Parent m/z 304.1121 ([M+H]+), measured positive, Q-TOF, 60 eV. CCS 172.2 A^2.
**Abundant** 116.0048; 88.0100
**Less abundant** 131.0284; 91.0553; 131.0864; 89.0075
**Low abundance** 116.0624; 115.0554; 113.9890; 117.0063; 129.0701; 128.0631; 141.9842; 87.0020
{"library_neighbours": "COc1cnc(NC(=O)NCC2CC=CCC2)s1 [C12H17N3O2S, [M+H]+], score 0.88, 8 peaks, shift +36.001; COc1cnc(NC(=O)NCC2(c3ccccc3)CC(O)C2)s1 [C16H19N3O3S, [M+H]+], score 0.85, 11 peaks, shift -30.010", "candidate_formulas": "C8H17N9S2 (0.0 ppm), C15H17N3O2S (+2.2 ppm), C10H18ClN7S (+5.1 ppm); 44 CHNOPSFCl formulas within 10 ppm", "formula": "C15H17N3O2S", "precursor_ion": "C15H18N3O2S+", "fragments": "131.0864 C10H11+; 131.0284 C4H7N2OS+; 116.0048 C3H4N2OS+; 91.0553 C7H7+; 88.0100 C2H4N2S+", "groups": "methoxy; urea; benzene ring; thiazole", "smiles": "COc1cnc(NC(=O)NC2CCc3ccccc3C2)s1"}
